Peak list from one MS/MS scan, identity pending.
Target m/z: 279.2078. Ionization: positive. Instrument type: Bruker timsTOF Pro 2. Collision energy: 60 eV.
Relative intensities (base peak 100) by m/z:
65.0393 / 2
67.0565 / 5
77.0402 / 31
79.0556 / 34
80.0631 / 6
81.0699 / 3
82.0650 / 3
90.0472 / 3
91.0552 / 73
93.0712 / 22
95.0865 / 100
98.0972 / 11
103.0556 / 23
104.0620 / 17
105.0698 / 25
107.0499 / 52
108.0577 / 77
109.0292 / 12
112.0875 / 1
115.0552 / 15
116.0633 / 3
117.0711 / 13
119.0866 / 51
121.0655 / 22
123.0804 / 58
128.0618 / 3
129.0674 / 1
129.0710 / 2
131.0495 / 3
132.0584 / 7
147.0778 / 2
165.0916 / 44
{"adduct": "[M+H]+", "fragments": "123.0804 C8H11O+; 108.0577 C7H8O+; 107.0499 C7H7O+; 95.0865 C7H11+; 91.0552 C7H7+", "formula": "C16H26N2O2", "smiles": "Cc1oc(C(C)(C)C)cc1C(=O)N1CCC(CN)CC1"}
